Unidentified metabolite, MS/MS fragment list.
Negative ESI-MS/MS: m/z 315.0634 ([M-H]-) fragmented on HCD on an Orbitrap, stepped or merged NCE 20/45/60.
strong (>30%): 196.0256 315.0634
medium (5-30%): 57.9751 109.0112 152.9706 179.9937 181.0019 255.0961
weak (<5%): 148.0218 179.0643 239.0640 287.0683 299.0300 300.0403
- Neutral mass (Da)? 316.0704
- Looking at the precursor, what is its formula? C16H15N2OS2-
- How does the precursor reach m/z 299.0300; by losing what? CH4
- State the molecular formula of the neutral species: C16H16N2OS2
- RDB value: 10
- Give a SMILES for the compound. CC(C)Cc1csc2[nH]c(=S)n(-c3ccccc3)c(=O)c12
